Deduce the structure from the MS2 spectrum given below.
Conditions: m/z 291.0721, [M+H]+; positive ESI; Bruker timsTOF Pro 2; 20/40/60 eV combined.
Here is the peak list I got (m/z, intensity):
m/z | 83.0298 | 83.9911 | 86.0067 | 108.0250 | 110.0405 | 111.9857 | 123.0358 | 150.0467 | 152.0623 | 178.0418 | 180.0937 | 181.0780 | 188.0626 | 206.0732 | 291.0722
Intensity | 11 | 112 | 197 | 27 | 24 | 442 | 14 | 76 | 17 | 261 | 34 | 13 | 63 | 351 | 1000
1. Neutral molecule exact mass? 290.0638
2. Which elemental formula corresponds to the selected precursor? C13H12FN4OS+
3. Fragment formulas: 206.0732 C10H9FN3O+, 178.0418 C8H5FN3O+, 111.9857 C4H2NOS+
4. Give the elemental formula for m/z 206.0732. C10H9FN3O+
5. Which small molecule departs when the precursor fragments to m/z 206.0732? C3H3NS
6. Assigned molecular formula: C13H11FN4OS
7. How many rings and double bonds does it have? 10
8. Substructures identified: amide, benzene ring, imidazole, thiazole, aryl fluoride
9. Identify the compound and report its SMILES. CCn1c(NC(=O)c2cscn2)nc2cc(F)ccc21
